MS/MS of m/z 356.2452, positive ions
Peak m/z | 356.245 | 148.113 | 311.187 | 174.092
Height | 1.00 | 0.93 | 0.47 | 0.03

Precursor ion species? [M+H]+. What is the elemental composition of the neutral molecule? C20H29N5O. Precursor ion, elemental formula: C20H30N5O+. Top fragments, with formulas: 311.187 C18H23N4O+, 174.092 C11H12NO+, 148.113 C10H14N+. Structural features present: tertiary amine; urea; benzene ring; pyrazole. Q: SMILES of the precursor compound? CCN(Cc1ccc(CN(C)C)cc1)C(=O)NC1CCc2[nH]ncc2C1. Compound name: 1-({4-[(dimethylamino)methyl]phenyl}methyl)-1-ethyl-3-(4,5,6,7-tetrahydro-1H-indazol-5-yl)urea. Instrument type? Bruker timsTOF Pro 2. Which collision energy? 20 eV. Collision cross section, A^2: 181.3.
